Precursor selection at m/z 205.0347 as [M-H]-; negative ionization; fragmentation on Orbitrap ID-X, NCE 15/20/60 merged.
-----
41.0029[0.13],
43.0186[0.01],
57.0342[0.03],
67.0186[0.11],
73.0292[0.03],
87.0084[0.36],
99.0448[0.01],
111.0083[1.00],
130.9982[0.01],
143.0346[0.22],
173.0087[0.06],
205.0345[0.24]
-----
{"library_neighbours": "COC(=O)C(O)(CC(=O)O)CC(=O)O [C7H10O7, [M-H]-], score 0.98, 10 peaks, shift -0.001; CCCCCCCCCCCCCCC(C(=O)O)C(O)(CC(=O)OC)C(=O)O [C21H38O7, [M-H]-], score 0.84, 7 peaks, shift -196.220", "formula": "C7H10O7", "precursor_ion": "C7H9O7-", "fragments": "173.0087 C6H5O6-; 143.0346 C6H7O4-; 111.0083 C5H3O3-; 87.0084 C3H3O3-; 67.0186 C4H3O-; 57.0342 C3H5O-; 41.0029 C2HO-", "class": "Carboxylic acids and derivatives / Tricarboxylic acids and derivatives", "np_class": "Fatty acids > Fatty Acids and Conjugates > Hydroxy fatty acids", "groups": "carboxylic acid, ester, alcohol, methoxy", "smiles": "COC(=O)CC(O)(CC(=O)O)C(=O)O", "reported_from": "Opuntia ficus-indica"}
